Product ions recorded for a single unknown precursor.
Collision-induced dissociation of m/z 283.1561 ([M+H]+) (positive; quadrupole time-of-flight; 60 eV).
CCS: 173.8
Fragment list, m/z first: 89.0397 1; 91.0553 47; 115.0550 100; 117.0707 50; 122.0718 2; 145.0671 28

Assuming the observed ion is [M+H]+, M is 283.1561 - 1.0073 = 282.1488 Da.
The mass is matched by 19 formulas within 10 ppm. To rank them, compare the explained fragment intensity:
C13H19FN4O2 -1.3 ppm, 100%
C16H18N4O +2.7 ppm, 100%
C14H23N2O2P -3.2 ppm, 100%
C13H22N4OS -9.2 ppm, 100%
Candidate C16H18N4O preferred (+2.7 ppm, RDBE 10); candidates such as C13H19FN4O2 achieve the same coverage only with more heteroatom kinds.
Annotated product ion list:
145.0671 C10H9O+, loss of C6H10N4
117.0707 C9H9+, loss of C7H10N4O
115.0550 C9H7+, loss of C7H12N4O
91.0553 C7H7+, loss of C9H12N4O; benzyl/tropylium
Explained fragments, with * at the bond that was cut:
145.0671 *C(=O)c1ccc2c(c1)CCC2
117.0707 *c1ccc2c(c1)CCC2
115.0550 *c1ccc2c(c1)CCC2
Structure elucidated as CC(NC(=O)c1ccc2c(c1)CCC2)c1nccc(N)n1; its formula is C16H18N4O.
